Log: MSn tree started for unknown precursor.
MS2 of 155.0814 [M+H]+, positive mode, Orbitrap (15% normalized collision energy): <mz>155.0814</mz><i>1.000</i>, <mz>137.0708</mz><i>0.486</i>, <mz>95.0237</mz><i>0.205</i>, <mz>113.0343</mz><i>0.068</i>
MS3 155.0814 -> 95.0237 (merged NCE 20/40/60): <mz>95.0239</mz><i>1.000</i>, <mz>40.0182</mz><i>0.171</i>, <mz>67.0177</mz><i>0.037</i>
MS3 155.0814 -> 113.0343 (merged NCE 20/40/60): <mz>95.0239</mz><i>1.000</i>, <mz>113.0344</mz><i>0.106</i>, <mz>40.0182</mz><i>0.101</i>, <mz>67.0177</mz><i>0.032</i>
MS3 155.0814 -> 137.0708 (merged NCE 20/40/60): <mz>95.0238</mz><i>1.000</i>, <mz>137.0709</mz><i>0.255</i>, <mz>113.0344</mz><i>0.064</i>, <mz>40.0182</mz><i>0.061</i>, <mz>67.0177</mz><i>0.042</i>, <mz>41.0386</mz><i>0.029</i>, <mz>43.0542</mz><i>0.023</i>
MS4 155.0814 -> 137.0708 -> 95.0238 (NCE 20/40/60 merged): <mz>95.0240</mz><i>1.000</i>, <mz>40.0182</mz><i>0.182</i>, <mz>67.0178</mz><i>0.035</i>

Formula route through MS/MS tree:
C7H11N2O2+ -(C3H8O)-> C4H3N2O+
C7H11N2O2+ -(C3H6)-> C4H5N2O2+
C7H11N2O2+ -(H2O)-> C7H9N2O+ -(C3H6)-> C4H3N2O+
Give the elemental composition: C7H10N2O2. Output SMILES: CC(C)n1ccc(C(=O)O)n1. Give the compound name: 1-Isopropyl-1H-pyrazole-3-carboxylic acid.
